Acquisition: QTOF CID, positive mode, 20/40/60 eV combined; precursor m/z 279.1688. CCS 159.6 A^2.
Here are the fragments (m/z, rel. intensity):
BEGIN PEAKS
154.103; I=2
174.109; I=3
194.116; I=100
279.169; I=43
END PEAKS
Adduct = [M+H]+
Formula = C13H21F3N2O
Fragments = 194.116 C9H15F3N+; 174.109 C9H14F2N+
Smiles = CC1(C)CN(CC(=O)NC2CC2)CCC1C(F)(F)F
